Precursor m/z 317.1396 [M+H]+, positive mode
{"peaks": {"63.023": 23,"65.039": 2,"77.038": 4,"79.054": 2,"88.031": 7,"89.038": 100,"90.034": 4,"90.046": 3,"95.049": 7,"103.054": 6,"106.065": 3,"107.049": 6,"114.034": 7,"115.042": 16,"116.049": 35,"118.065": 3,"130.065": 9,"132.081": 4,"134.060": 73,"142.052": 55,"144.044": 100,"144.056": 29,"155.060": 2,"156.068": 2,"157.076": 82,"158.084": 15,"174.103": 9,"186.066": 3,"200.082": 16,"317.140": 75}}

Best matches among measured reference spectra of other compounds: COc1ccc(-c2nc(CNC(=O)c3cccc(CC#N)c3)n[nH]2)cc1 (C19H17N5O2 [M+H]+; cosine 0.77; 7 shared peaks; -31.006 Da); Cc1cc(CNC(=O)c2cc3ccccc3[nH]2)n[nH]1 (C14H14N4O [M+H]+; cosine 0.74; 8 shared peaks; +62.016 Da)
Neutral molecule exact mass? 316.1324
Which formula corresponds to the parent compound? C19H16N4O
Structurally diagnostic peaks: 130.065 = indolylmethyl (quinolinium), 77.038 = phenyl
2D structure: Cn1cc(C=NNC(=O)c2cccc3cc[nH]c23)c2ccccc21
Instrument: Orbitrap ID-X, MSn scans merged into one pseudo-MS2
CE: NCE 20/30/40/60 merged
